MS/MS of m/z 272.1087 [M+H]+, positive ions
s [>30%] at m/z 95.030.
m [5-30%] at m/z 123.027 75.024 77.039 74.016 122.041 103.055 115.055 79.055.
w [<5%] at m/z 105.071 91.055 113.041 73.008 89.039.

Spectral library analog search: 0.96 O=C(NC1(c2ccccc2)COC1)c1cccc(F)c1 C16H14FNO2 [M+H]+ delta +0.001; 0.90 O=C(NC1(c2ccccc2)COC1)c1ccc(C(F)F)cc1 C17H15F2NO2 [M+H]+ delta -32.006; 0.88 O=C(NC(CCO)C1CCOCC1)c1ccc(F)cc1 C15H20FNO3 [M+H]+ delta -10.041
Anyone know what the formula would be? C16H14FNO2
Compound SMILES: O=C(NC1(c2ccccc2)COC1)c1ccc(F)cc1
Which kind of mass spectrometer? Bruker timsTOF Pro 2
Collision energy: 60 eV
Collision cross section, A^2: 159.9
